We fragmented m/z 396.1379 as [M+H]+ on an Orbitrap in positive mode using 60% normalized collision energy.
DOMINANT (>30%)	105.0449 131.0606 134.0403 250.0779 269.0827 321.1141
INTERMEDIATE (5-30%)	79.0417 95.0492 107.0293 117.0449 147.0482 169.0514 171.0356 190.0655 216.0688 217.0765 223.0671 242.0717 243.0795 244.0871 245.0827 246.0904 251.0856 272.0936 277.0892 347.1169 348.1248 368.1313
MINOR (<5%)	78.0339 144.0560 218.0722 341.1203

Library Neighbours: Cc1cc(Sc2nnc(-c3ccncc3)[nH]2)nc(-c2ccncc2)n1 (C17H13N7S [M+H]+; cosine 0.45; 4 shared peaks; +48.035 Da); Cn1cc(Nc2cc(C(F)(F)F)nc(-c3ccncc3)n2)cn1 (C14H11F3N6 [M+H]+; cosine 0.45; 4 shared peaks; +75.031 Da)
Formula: C22H14FN7
Fragments: 250.0779 C15H9FN3+, 217.0765 C15H9N2+, 171.0356 C10H4FN2+
Smiles: Fc1ccccc1-c1nc(-c2cccnc2)ncc1-c1nnnn1-c1ccccc1
Name: 4-(2-fluorophenyl)-5-(1-phenyl-1H-tetraazol-5-yl)-2-pyridin-3-ylpyrimidine
